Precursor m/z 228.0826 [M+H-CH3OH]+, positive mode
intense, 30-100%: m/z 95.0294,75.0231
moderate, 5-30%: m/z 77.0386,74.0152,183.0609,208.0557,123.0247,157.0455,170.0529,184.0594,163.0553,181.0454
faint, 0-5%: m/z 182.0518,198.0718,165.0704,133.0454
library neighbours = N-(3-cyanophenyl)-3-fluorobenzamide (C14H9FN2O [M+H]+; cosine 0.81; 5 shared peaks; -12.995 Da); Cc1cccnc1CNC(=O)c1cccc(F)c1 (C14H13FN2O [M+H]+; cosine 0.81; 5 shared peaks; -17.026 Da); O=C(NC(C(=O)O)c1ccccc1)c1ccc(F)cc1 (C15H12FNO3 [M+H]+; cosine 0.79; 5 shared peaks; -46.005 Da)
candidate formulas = C15H14FNO2 (+2.6 ppm), C9H16F3NO4 (-6.2 ppm), C10H17N3O3S (+9.6 ppm); 16 CHNOPSFCl formulas within 10 ppm
formula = C15H14FNO2
groups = amide; methoxy; benzene ring; aryl fluoride
smiles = COCc1cccc(NC(=O)c2ccc(F)cc2)c1
instrument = Bruker timsTOF Pro 2
collision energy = 60 eV
ccs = 145.5
